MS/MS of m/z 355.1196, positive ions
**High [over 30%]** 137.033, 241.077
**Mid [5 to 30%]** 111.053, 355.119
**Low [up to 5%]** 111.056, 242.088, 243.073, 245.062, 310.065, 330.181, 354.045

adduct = [M+Na]+
candidate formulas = C15H22ClFN2O3 (+0.2 ppm), C16H20N4O2S (-1.0 ppm), C13H19ClF2N6 (-7.2 ppm), C8H25ClN8S2 (-8.5 ppm); 64 CHNOPSFCl formulas within 10 ppm
formula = C16H20N4O2S
groups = amide; urea; benzene ring; thiazole
smiles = CNC(=O)CNC(=O)Nc1nc(C)c(Cc2cccc(C)c2)s1
name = N-methyl-2-[({4-methyl-5-[(3-methylphenyl)methyl]-1,3-thiazol-2-yl}carbamoyl)amino]acetamide
instrument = Bruker timsTOF Pro 2
collision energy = 20/40/60 eV combined
ccs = 197.9
